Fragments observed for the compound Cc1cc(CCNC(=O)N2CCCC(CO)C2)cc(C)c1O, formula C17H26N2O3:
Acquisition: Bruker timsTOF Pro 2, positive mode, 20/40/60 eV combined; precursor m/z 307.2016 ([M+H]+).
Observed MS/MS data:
79.0551(2.3) (C6H7+)|81.0712(4.7) (C6H9+)|88.0398(9.1)|91.0552(3.5) (C7H7+)|98.0972(29.0) (C6H12N+)|105.0704(4.5) (C8H9+)|116.1077(100.0) (C6H14NO+)|142.0870(41.6) (C7H12NO2+)|149.0968(30.8) (C10H13O+)|166.1233(6.3) (C10H16NO+)|192.1020(2.2) (C11H14NO2+)|307.2020(82.2) (C17H27N2O3+).
CCS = 169.0
